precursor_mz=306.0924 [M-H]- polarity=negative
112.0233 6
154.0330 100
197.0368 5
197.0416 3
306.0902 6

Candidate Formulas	C14H17N3O3S (+2.0 ppm), C8H18N7O2PS (+5.4 ppm), C16H15F2NO3 (-7.6 ppm); 46 CHNOPSFCl formulas within 10 ppm
Formula	C14H17N3O3S
Fragments	154.0330 C7H8NOS-, 112.0233 C5H6NS-
Name	N-[(3,5-dimethyl-1,2-oxazol-4-yl)methyl]-5-(acetamidomethyl)thiophene-2-carboxamide
Smiles	CC(=O)NCc1ccc(C(=O)NCc2c(C)noc2C)s1
Instrument	Bruker timsTOF Pro 2
Collision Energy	20 eV
Ccs	181.0
